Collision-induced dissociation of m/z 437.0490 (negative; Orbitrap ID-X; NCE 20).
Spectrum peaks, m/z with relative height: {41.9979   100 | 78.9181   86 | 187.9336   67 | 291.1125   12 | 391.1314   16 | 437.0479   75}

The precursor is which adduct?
[M-H]-
What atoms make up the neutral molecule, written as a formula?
C22H19BrN2O3
Identify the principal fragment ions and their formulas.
291.1125 C18H15N2O2-; 187.9336 C5H3BrNO2-; 78.9181 Br-; 41.9979 CNO-
Any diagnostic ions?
78.9181 = bromide, 41.9979 = cyanate
Translate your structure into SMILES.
COc1ccc(C(CNC(=O)c2ccc(Br)o2)c2c[nH]c3ccccc23)cc1
